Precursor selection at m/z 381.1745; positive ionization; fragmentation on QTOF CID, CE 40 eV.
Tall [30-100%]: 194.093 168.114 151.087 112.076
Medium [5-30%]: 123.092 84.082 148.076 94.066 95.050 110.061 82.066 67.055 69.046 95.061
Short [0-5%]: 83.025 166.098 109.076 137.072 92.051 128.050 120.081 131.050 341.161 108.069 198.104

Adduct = [M+H]+
Formula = C18H22F2N4O3
Fragments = 123.092 C7H11N2+, 112.076 C6H10NO+, 84.082 C5H10N+
Smiles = Cc1noc(C2CCN(C(=O)NCCc3ccccc3OC(F)F)CC2)n1
